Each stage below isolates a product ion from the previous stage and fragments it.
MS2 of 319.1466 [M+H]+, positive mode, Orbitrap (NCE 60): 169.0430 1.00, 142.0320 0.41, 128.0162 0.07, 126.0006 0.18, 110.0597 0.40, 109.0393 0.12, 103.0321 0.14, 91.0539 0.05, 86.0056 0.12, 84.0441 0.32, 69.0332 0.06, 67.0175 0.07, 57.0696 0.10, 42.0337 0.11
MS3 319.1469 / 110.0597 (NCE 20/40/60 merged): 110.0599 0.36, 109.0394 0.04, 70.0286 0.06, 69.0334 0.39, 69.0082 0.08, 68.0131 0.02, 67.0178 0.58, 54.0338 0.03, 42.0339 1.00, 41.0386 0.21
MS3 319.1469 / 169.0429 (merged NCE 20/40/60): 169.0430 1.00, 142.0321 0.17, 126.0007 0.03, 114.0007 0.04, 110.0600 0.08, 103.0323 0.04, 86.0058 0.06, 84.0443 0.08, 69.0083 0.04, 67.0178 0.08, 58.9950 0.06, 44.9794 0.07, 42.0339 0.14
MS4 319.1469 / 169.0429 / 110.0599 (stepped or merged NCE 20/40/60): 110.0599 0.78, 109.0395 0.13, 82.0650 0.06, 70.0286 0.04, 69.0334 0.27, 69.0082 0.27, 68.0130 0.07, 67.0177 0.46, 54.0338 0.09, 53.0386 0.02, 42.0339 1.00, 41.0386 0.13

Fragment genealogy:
C17H23N2O2S+, minus C10H14O gives C7H9N2OS+, minus CHNS gives C6H8NO+
Q: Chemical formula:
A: C17H22N2O2S
Q: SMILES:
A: Cc1cc(=O)nc(SCCOc2ccc(C(C)(C)C)cc2)[nH]1
